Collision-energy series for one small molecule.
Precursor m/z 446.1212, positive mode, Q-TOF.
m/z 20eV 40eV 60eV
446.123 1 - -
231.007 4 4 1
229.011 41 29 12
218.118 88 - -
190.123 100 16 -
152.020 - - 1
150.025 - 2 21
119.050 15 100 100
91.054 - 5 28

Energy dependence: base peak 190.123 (C12H16NO+) at low CE -> 119.050 (C8H7O+) at high CE.
adduct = [M+H]+
fragments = 218.118 C13H16NO2+; 190.123 C12H16NO+; 150.025 C7H6N2S+; 119.050 C8H7O+; 91.054 C7H7+
formula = C21H23N3O4S2
smiles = Cc1cccc(C(=O)NC(C(=O)Nc2nc3ccc(S(C)(=O)=O)cc3s2)C(C)C)c1
